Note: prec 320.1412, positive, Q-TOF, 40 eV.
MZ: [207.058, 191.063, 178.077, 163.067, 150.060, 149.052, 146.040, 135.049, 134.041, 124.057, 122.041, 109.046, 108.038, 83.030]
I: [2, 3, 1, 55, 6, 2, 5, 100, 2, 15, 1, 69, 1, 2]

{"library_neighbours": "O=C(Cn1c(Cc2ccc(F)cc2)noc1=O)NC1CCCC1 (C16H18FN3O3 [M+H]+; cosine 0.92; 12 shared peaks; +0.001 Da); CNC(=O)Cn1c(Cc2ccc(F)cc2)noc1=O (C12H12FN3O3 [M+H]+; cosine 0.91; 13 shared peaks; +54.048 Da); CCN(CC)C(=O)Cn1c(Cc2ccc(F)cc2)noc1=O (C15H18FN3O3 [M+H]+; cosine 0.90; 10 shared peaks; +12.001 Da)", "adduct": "[M+H]+", "formula": "C16H18FN3O3", "rdbe": "9", "smiles": "C(c1ccc(F)cc1)c1noc(=O)n1CC(=O)NCC1CCC1"}
